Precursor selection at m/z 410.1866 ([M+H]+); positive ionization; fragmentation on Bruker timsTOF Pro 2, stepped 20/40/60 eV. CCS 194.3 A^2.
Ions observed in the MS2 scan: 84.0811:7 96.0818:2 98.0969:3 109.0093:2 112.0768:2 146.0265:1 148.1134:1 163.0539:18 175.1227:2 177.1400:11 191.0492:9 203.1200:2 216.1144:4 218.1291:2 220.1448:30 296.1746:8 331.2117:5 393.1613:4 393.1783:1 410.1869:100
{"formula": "C18H27N5O4S", "smiles": "C1CC(C(=O)Nc2cc(C(N)=O)ccc2N2CCCCC2)CCN1S(N)(=O)=O"}
